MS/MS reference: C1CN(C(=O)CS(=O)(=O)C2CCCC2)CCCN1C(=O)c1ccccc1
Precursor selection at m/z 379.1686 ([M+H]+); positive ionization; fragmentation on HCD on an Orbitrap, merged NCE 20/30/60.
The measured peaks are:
ProductMz:
379.168 247.144 205.134 105.033 95.049
Relative intensity:
19 4 6 100 31
ann:
[C19H27N2O4S+] [C14H19N2O2+] [C12H17N2O+] [C7H5O+] [C6H7O+]
